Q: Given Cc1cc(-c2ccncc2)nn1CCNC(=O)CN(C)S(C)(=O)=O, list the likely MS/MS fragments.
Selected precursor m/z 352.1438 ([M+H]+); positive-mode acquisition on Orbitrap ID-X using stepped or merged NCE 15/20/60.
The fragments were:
BEGIN PEAKS
	Mz:44.0495 abundance:59 ann:C2H6N+
	Mz:72.0444 abundance:35 ann:C3H6NO+
	Mz:113.0710 abundance:39 ann:C5H9N2O+
	Mz:117.0574 abundance:78
	Mz:122.0271 abundance:180 ann:C3H8NO2S+
	Mz:130.0653 abundance:28
	Mz:132.0809 abundance:32
	Mz:159.0794 abundance:54
	Mz:160.0871 abundance:696 ann:C9H10N3+
	Mz:172.0872 abundance:219 ann:C10H10N3+
	Mz:173.0950 abundance:87
	Mz:193.0640 abundance:33 ann:C6H13N2O3S+
	Mz:229.1087 abundance:196 ann:C12H13N4O+
	Mz:352.1436 abundance:999 ann:C15H22N5O3S+
END PEAKS
